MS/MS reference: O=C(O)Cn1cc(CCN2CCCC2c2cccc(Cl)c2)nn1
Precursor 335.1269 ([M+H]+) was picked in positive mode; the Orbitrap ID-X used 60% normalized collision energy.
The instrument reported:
55.0541; 5 "C4H7+" | 56.0492; 7 "C3H6N+" | 68.0492; 27 "C4H6N+" | 69.0571; 25 "C4H7N+" | 70.0649; 5 "C4H8N+" | 80.0492; 24 "C5H6N+" | 82.0649; 8 "C5H8N+" | 95.0602; 3 "C5H7N2+" | 97.0758; 7 | 109.0759; 3 | 115.0541; 8 "C9H7+" | 116.0617; 4 "C9H8+" | 125.0151; 56 "C7H6Cl+" | 128.0620; 10 "C10H8+" | 129.0698; 55 "C10H9+" | 130.0776; 100 "C10H10+" | 142.0775; 9 "C11H10+" | 165.0467; 67 "C10H10Cl+" | 177.0468; 4 "C11H10Cl+" | 194.0734; 14 "C11H13ClN+"
